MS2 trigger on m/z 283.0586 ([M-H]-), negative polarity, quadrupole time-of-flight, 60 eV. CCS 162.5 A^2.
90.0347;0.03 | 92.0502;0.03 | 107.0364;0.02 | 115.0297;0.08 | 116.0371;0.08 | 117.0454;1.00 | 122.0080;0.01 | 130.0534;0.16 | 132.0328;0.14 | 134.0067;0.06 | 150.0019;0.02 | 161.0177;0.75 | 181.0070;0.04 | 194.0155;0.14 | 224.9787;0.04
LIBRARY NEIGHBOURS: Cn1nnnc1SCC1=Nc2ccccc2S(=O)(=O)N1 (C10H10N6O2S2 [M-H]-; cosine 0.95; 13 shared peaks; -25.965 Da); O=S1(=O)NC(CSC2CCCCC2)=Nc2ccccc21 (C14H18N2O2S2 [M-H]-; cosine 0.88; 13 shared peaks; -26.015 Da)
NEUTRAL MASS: 284.0653
FORMULA: C12H16N2O2S2
RDBE: 6
SMILES: CC(C)(C)SCC1=Nc2ccccc2S(=O)(=O)N1
